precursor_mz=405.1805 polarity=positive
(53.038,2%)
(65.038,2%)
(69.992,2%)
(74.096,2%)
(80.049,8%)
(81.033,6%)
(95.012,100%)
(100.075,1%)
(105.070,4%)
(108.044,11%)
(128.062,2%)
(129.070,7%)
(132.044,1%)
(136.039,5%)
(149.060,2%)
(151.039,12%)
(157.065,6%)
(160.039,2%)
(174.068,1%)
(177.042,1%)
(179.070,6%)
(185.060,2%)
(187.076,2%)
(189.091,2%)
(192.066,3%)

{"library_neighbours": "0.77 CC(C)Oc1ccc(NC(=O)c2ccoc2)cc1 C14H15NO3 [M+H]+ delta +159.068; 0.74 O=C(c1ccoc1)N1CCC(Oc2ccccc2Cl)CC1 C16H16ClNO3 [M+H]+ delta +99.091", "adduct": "[M+H]+", "formula": "C24H24N2O4", "fragments": "157.065 C11H9O+, 136.039 C7H6NO2+, 129.070 C10H9+, 108.044 C6H6NO+, 105.070 C8H9+, 95.012 C5H3O2+, 80.049 C5H6N+", "smiles": "CCOc1ccc(C(CNC(=O)c2ccco2)c2c[nH]c3ccccc23)cc1OC", "instrument": "Orbitrap ID-X", "collision_energy": "NCE 60"}
